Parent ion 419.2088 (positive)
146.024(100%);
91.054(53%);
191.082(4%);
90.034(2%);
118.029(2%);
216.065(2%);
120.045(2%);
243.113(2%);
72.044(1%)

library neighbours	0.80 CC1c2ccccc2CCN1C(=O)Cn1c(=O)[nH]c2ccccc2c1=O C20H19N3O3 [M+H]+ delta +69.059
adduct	[M+H]+
candidate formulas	C20H35Cl2F3O (-0.4 ppm), C21H33ClF2N2S (-1.4 ppm), C24H26N4O3 (+2.5 ppm), C16H36ClFN4OS2 (+2.9 ppm), C16H30N6O5S (+4.0 ppm); 125 CHNOPSFCl formulas within 10 ppm
formula	C24H26N4O3
precursor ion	C24H27N4O3+
fragments	191.082 C10H11N2O2+; 146.024 C8H4NO2+; 91.054 C7H7+
name	(2S,3S)-2-(1-benzyl-1H-pyrazol-4-yl)-N-[4-(dimethylcarbamoyl)phenyl]oxolane-3-carboxamide
smiles	C1(C(=O)Nc2ccc(C(=O)N(C)C)cc2)CCOC1c1cnn(Cc2ccccc2)c1
instrument	Bruker timsTOF Pro 2
collision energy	40 eV
ccs	196.2
